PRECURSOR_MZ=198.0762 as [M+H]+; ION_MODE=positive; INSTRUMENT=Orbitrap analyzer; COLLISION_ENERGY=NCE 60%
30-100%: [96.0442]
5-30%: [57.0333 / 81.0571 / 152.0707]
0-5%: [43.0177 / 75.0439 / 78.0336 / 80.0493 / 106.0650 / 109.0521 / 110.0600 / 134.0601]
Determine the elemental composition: C9H11NO4. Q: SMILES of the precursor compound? CC(O)(Cn1ccccc1=O)C(=O)O.
